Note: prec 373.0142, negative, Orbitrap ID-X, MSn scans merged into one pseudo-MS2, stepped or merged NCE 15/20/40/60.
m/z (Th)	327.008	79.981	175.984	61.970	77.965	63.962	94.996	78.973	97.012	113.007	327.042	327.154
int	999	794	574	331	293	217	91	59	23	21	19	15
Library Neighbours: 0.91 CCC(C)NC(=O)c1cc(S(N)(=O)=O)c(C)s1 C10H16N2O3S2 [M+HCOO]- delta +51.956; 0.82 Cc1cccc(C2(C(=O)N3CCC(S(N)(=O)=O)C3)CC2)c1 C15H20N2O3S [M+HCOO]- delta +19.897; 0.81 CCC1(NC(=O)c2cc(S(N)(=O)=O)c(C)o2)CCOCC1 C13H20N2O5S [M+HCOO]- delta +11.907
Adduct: [M+HCOO]-
Neutral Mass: 328.0163
Formula: C10H11F3N2O3S2
Fragments: 327.008 C10H10F3N2O3S2-; 79.981 H2NO2S-; 77.965 NO2S-; 63.962 O2S-; 61.970 NOS-
Smiles: NS(=O)(=O)c1ccc(CC(=O)NC2(C(F)(F)F)CC2)s1
